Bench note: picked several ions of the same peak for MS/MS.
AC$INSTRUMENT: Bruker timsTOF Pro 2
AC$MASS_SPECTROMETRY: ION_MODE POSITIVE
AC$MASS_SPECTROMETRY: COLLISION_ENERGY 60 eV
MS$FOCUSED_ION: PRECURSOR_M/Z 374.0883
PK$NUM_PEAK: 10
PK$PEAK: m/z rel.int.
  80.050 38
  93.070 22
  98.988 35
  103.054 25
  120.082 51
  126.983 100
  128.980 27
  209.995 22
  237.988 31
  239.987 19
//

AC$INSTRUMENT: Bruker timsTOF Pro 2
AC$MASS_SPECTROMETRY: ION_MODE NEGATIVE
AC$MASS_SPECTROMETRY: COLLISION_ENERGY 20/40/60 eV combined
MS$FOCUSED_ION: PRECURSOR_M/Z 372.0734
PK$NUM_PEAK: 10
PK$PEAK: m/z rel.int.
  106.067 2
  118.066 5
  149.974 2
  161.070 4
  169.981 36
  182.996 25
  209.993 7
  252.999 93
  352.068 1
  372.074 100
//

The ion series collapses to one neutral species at 373.0810 from 374.0883 as [M+H]+; 373.0807 from 372.0734 as [M-H]-.
Deduce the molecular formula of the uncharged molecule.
C16H15ClF3N3O2
Interpreted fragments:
from the [M-H]- precursor, 252.999 C8H5ClF3N2O2-, 182.996 C7H4ClN2O2-, 169.981 C7H2ClFNO-, 161.070 C9H9N2O-, 118.066 C8H8N-
Best-matching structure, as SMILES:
C1CC(c2ccc[nH]2)N(C(=O)c2cnc(OCC(F)(F)F)c(Cl)c2)C1
